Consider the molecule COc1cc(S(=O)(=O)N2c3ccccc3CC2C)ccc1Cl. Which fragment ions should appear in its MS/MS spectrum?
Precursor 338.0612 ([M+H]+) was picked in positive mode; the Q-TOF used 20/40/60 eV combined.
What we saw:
m/e | relative abundance
118.0653 | 100
133.0890 | 58
91.0548 | 5
132.0803 | 3
Ion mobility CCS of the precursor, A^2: 174.8
